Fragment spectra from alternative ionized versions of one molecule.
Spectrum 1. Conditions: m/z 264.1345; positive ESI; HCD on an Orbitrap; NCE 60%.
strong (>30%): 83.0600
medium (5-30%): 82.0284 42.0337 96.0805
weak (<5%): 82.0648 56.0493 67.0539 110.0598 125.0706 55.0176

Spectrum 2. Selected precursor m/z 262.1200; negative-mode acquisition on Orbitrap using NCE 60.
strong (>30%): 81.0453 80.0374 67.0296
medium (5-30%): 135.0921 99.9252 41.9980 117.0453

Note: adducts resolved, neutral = 263.1272 from 264.1345 as [M+H]+, 263.1273 from 262.1200 as [M-H]-.
FORMULA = C13H17N3O3
FRAGMENTS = from the [M-H]- precursor, 135.0921 C8H11N2-; 81.0453 C4H5N2-; 80.0374 C4H4N2-; 67.0296 C3H3N2-; 41.9980 CNO-
SMILES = Cn1cncc1C1C(C(=O)O)CCC(=O)N1C1CC1
